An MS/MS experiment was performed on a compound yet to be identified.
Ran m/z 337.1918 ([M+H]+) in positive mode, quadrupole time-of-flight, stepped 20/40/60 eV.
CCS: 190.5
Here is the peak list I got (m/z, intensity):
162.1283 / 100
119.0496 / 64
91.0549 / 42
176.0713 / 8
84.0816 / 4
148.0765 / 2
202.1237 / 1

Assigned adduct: [M+H]+. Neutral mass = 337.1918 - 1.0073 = 336.1845 Da.
Taking C21H24N2O2 from the 32 candidates at 10 ppm (+2.2 ppm error, RDBE 11).
Peak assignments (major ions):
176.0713 C10H10NO2+, loss of C11H15N
162.1283 C11H16N+, loss of C10H9NO2
119.0496 C8H7O+, loss of C13H18N2O
91.0549 C7H7+, loss of C14H18N2O2; benzyl/tropylium
84.0816 C5H10N+, loss of C16H15NO2; tetrahydropyridinium (piperidine type)
Conclusion: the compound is Cc1ccccc1C(=O)NCC(=O)N1CCC(c2ccccc2)CC1, formula C21H24N2O2.
